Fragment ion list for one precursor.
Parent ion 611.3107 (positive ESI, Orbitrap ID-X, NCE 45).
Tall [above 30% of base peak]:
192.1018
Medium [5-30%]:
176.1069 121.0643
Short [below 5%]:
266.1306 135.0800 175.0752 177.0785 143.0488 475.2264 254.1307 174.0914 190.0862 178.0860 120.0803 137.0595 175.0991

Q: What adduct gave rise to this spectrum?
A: [M+H]+
Q: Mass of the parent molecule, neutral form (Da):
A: 610.3043
Q: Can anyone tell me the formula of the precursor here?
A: C37H43N2O6+
Q: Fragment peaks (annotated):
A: 266.1306 C18H18O2+; 192.1018 C11H14NO2+; 177.0785 C10H11NO2+; 176.1069 C11H14NO+; 175.0752 C11H11O2+; 135.0800 C9H11O+; 121.0643 C8H9O+
Q: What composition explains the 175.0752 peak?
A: C11H11O2+
Q: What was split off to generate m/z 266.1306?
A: C19H25N2O4
Q: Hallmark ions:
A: 121.0643 = methoxybenzyl
Q: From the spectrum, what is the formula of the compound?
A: C37H42N2O6
Q: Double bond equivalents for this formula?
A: 18
Q: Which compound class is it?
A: Isoquinolines and derivatives / Benzylisoquinolines
Q: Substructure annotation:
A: phenol; methoxy; tertiary amine; benzene ring
Q: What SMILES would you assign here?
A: COc1ccc(CC2c3cc(Oc4cc(CC5c6cc(O)c(OC)cc6CCN5C)ccc4O)c(OC)cc3CCN2C)cc1
Q: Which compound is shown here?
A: Isoliensinine
